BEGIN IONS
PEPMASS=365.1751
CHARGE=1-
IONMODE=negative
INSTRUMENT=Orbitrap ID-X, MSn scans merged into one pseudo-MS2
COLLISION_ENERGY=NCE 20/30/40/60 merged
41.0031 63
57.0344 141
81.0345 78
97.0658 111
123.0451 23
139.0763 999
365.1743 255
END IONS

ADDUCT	[M-H]-
NEUTRAL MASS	366.1831
PRECURSOR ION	C23H25O4-
FRAGMENTS	139.0763 C8H11O2-, 97.0658 C6H9O-, 57.0344 C3H5O-
FORMULA	C23H26O4
RDBE	11
CLASS	Benzopyrans / 1-benzopyrans
GROUPS	ketone, benzene ring
SMILES	CC1(C)CC(=O)C(C2C3=C(CC(C)(C)CC3=O)Oc3ccccc32)C(=O)C1
